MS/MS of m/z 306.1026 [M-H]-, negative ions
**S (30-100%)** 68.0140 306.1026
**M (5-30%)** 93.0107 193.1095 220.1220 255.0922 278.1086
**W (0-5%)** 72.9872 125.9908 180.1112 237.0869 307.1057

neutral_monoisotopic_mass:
307.1103
Assigned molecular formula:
C13H17N5O2S
Annotate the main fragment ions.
278.1086 C12H16N5OS-; 68.0140 C3H2NO-
Which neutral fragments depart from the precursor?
CO (carbon monoxide) to 278.1086
Identify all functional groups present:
lactam
Structure, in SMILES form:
CCCN1CC(CNc2nnc(-c3ccon3)s2)CC1=O
Identify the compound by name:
4-({[5-(1,2-oxazol-3-yl)-1,3,4-thiadiazol-2-yl]amino}methyl)-1-propylpyrrolidin-2-one
Instrument:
Bruker timsTOF Pro 2
Which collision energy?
20 eV
Collision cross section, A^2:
186.3
